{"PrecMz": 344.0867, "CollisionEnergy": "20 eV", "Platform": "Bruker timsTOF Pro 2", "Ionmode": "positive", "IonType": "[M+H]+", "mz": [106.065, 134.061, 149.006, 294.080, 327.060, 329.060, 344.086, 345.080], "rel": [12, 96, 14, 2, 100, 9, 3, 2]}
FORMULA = C17H14FN3O2S
GROUPS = amide; thioether; benzene ring; aryl fluoride
SMILES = NC(=O)c1ccc(CSc2nnc(Cc3ccccc3F)o2)cc1
NAME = 4-[({5-[(2-fluorophenyl)methyl]-1,3,4-oxadiazol-2-yl}sulfanyl)methyl]benzamide
